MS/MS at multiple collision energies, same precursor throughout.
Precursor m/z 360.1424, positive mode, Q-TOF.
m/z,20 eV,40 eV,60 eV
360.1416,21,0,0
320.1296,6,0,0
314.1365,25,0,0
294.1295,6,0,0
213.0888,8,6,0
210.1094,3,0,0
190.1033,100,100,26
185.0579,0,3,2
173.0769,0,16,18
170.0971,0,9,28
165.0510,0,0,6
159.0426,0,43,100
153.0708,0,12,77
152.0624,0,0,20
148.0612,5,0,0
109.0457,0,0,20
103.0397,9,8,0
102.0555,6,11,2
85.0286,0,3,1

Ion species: [M+H]+
Major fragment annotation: 314.1365 C16H19F3NO2+, 159.0426 C8H6F3+, 102.0555 C4H8NO2+
Suggest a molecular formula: C17H20F3NO4
Enter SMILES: COC(C)(C(=O)O)C(=O)NC1CCCC1c1ccccc1C(F)(F)F
